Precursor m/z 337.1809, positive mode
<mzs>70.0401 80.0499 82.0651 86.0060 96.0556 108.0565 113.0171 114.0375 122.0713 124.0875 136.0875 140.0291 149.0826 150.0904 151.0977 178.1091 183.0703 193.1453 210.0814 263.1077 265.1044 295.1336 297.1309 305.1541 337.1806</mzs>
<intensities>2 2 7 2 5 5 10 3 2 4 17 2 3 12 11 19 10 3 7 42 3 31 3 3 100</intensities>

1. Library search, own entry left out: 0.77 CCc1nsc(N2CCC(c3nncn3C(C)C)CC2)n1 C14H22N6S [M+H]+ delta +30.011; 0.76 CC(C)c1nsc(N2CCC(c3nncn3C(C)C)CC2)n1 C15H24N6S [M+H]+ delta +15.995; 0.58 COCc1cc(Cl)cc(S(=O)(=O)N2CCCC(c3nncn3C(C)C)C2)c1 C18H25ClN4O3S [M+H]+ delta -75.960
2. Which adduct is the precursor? [M+H]+
3. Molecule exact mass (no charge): 336.1732
4. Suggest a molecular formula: C15H24N6OS
5. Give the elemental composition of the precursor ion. C15H25N6OS+
6. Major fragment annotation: 295.1336 C12H19N6OS+, 263.1077 C11H15N6S+, 151.0977 C7H11N4+, 136.0875 C7H10N3+, 113.0171 C4H5N2S+, 108.0565 C5H6N3+, 96.0556 C4H6N3+, 82.0651 C5H8N+
7. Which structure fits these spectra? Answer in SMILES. COCCc1nsc(N2CCC(c3nncn3C(C)C)CC2)n1
8. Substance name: 1-[3-(2-methoxyethyl)-1,2,4-thiadiazol-5-yl]-4-[4-(propan-2-yl)-4H-1,2,4-triazol-3-yl]piperidine
9. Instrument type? Bruker timsTOF Pro 2
10. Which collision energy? stepped 20/40/60 eV
11. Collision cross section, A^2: 173.9
